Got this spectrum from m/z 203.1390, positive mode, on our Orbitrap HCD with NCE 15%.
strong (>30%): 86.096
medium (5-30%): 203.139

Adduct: [M+H]+. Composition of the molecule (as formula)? C9H18N2O3. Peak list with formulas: 86.096 C5H12N+. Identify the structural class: Organic acids and derivatives > Carboxylic acids and derivatives. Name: L-Leucyl-L-alanine. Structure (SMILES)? CC(C)CC(N)C(=O)NC(C)C(=O)O.
